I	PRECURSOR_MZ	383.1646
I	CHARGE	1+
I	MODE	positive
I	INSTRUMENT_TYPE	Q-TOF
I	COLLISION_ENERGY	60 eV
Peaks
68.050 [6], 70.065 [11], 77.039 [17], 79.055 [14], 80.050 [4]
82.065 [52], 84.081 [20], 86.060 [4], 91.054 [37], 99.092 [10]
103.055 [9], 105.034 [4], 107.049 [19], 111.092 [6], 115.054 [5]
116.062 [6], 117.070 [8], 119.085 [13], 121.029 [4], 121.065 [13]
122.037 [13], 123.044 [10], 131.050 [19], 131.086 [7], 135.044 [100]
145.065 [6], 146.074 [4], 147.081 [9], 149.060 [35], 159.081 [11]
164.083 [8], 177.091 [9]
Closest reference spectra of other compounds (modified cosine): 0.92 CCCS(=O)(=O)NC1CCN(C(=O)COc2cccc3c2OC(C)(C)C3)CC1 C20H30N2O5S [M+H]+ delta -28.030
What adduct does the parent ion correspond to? [M+H]+
Molecular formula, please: C18H26N2O5S
Top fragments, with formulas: 149.060 C9H9O2+; 135.044 C8H7O2+; 131.050 C9H7O+; 107.049 C7H7O+; 91.054 C7H7+; 84.081 C5H10N+; 82.065 C5H8N+; 77.039 C6H5+
Informative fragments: 91.054 = benzyl/tropylium; 84.081 = tetrahydropyridinium (piperidine type); 77.039 = phenyl
Report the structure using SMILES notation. CC1(C)Cc2cccc(OCC(=O)N3CCC(NS(C)(=O)=O)CC3)c2O1
